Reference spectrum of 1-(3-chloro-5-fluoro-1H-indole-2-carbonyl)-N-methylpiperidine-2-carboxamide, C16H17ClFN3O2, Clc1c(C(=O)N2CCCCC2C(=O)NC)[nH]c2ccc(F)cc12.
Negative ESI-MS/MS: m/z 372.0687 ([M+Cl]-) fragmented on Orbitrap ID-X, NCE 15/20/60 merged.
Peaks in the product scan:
dominant (>30%) | 168.002, 336.092
intermediate (5-30%) | 128.071
minor (<5%) | 192.997, 225.023
